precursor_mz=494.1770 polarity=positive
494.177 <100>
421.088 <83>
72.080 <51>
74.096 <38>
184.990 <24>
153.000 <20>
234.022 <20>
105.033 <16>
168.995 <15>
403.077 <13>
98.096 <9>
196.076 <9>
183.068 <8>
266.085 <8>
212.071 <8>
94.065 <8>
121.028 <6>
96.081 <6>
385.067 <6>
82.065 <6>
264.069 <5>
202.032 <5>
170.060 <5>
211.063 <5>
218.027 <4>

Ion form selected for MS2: [M+H]+
Candidate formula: C23H31N3O5S2
Exercise: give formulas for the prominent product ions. 421.088 C19H21N2O5S2+; 403.077 C19H19N2O4S2+; 234.022 C11H8NO3S+; 168.995 C7H5O3S+; 153.000 C7H5O2S+; 105.033 C7H5O+; 74.096 C4H12N+; 72.080 C4H10N+
Characteristic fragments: 105.033 = benzoyl
Exam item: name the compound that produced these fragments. N-{4-[(diethylamino)sulfonyl]phenyl}-3-[(4-methyl-1-piperidinyl)sulfonyl]benzamide
Predicted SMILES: CCN(CC)S(=O)(=O)c1ccc(NC(=O)c2cccc(S(=O)(=O)N3CCC(C)CC3)c2)cc1
Which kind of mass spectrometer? Orbitrap ID-X
CE: merged NCE 15/20/30/60
